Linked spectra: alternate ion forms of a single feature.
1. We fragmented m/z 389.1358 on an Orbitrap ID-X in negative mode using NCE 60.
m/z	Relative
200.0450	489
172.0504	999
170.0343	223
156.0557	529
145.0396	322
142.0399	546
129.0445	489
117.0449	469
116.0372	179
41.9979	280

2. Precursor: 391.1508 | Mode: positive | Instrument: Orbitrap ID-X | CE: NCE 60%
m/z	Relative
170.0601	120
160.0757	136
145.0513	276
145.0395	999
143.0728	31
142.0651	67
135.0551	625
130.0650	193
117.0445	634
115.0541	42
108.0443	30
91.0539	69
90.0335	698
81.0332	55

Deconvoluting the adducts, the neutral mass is 390.1431 from 389.1358 as [M-H]-, 390.1435 from 391.1508 as [M+H]+.
So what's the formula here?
C20H18N6O3
Main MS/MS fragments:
from the [M+H]+ precursor, 170.0601 C11H8NO+; 160.0757 C10H10NO+; 145.0513 C7H5N4+; 130.0650 C9H8N+; 90.0335 C6H4N+
Chemical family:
Benzenoids > Benzene and substituted derivatives > Benzoic acids and derivatives
SMILES:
COC(=O)C(Cc1c[nH]c2ccccc12)NC(=O)c1cccc(-n2cnnn2)c1
